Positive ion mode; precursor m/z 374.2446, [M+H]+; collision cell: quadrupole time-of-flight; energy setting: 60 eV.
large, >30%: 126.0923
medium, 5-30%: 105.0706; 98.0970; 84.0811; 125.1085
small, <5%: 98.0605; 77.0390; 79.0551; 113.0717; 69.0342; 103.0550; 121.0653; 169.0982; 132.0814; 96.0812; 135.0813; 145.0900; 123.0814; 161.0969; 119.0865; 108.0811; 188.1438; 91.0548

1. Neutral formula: C21H31N3O3
2. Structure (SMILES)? Cc1cccc(C)c1OC1CCN(C(=O)NC(C)CN2CCCC2=O)CC1
